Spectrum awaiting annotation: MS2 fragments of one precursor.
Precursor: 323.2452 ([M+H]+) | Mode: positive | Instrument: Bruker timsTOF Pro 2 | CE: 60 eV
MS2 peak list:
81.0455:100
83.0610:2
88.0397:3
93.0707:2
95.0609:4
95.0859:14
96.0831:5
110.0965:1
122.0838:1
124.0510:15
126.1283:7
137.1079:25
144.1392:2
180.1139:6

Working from [M+H]+: M = 323.2452 - 1.0073 = 322.2379 Da.
We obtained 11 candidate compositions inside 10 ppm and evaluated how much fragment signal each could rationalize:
C17H30N4O2 +3.3 ppm, 97%
C10H27FN10O +8.0 ppm, 71%
C22H30N2 -9.2 ppm, 83%
In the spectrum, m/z 124.0510 is attributed to C5H6N3O+ from C17H30N4O2, which C22H30N2 cannot reproduce.
Final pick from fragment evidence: C17H30N4O2, at +3.3 ppm, RDBE 5.
Formulas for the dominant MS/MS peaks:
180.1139 C9H14N3O+, loss of C8H17NO
137.1079 C8H13N2+, loss of C9H18N2O2
126.1283 C8H16N+, loss of C9H15N3O2
124.0510 C5H6N3O+, loss of C12H25NO
95.0859 C7H11+, loss of C10H20N4O2
95.0609 C5H7N2+, loss of C12H24N2O2
81.0455 C4H5N2+, loss of C13H26N2O2
Explained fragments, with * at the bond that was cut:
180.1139 *C(=O)NCc1nccn1CC(C)C
137.1079 *Cc1nccn1CC(C)C
126.1283 *C1CCCCC1CN(*)C
124.0510 *C(=O)NCc1nccn1*
Formula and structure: C17H30N4O2; CC(C)Cn1ccnc1CNC(=O)N(C)CC1CCCCC1O
